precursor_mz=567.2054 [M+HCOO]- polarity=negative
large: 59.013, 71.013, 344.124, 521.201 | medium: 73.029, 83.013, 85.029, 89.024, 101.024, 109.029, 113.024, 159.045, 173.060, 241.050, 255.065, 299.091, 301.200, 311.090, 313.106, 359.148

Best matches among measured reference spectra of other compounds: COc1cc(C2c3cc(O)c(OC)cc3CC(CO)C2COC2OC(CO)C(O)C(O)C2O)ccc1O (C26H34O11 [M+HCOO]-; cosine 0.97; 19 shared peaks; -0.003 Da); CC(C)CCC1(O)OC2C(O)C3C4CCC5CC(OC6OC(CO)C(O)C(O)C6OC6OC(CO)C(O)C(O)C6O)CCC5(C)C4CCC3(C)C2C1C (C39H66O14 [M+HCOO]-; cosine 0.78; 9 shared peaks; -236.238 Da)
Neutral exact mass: 522.2101
Candidate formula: C26H34O11
List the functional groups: phenol, alcohol, methoxy, glycoside, benzene ring
Which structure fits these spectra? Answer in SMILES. COc1cc(C2c3cc(O)c(OC)cc3CC(COC3OC(CO)C(O)C(O)C3O)C2CO)ccc1O
Instrument: Orbitrap ID-X
Energy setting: NCE 15/20/60 merged
